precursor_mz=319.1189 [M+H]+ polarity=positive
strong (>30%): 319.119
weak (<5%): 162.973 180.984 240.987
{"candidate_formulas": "C18H14N4O2 (-0.2 ppm), C9H16FN8O2P (-0.5 ppm), C9H23ClN4O4S (-3.9 ppm), C13H14F4N4O (+3.9 ppm), C7H17ClF2N8O2 (-4.7 ppm); 32 CHNOPSFCl formulas within 5 ppm", "formula": "C18H14N4O2", "precursor_ion": "C18H15N4O2+", "instrument": "Orbitrap ID-X", "collision_energy": "20% (normalized)"}
